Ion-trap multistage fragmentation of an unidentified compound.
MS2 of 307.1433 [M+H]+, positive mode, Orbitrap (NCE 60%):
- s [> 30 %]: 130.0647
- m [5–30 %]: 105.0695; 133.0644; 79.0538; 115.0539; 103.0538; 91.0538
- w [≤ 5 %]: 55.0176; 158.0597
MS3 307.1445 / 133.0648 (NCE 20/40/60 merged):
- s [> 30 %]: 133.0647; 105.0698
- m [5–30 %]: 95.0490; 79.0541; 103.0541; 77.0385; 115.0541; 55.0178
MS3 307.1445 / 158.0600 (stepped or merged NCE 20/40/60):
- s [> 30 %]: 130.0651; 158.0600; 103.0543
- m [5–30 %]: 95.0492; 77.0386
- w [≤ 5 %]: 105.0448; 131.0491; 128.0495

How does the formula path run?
C19H19N2O2+, minus C10H10N2O gives C9H9O+
C19H19N2O2+, minus C9H11NO gives C10H8NO+
{"formula": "C19H18N2O2", "smiles": "O=C(Cc1c[nH]c2ccccc12)NC1c2ccccc2CC1O"}
